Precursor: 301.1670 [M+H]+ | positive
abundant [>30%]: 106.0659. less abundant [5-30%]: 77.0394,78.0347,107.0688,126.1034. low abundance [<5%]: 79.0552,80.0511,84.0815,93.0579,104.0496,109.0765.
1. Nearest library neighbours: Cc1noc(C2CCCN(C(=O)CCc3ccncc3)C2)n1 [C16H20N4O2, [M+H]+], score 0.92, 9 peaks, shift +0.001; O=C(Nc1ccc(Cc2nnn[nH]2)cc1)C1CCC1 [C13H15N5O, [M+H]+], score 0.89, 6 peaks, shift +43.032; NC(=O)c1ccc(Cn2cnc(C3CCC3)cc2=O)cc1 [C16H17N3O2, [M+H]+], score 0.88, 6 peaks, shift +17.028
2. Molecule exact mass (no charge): 300.1586
3. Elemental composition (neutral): C16H20N4O2
4. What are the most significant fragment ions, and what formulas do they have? 126.1034 C6H12N3+, 106.0659 C7H8N+, 77.0394 C6H5+
5. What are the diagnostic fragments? 84.0815 = tetrahydropyridinium (piperidine type)
6. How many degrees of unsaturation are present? 9
7. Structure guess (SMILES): Cc1nc(C2CCCN(C(=O)CCc3ccncc3)C2)no1
8. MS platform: Bruker timsTOF Pro 2
9. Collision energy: 60 eV
10. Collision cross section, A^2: 170.8
